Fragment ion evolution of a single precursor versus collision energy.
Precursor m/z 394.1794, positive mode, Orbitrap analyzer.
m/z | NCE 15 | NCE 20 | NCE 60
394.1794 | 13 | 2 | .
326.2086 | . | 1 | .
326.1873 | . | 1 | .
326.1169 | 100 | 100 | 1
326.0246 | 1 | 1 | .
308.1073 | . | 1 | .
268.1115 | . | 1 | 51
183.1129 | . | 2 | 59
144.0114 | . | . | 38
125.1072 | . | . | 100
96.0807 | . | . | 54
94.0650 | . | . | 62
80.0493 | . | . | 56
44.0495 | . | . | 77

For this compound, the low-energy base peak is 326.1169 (C14H20N3O4S+) and the high-energy base peak is 125.1072 (C7H13N2+).
adduct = [M+H]+
fragments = 326.1169 C14H20N3O4S+; 268.1115 C12H18N3O2S+; 183.1129 C9H15N2O2+; 144.0114 C5H6NO2S+; 125.1072 C7H13N2+; 96.0807 C6H10N+; 94.0650 C6H8N+; 80.0493 C5H6N+
formula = C19H27N3O4S
smiles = CC12CN(C(=O)COC3CCCC3)CC1CN(S(=O)(=O)c1cccnc1)C2
